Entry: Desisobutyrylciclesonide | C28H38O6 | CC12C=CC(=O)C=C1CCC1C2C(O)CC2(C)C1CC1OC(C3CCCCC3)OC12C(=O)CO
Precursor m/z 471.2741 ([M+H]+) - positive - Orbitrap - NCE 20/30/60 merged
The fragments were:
ion at 83.085, 37
ion at 95.085, 22
ion at 121.065, 39
ion at 147.080, 100
ion at 171.081, 36
ion at 173.096, 63
ion at 211.112, 16
ion at 225.128, 31
ion at 227.144, 17
ion at 263.144, 20
ion at 265.159, 18
ion at 277.160, 19
ion at 295.171, 16
ion at 305.154, 16
ion at 323.165, 38
ion at 453.265, 29
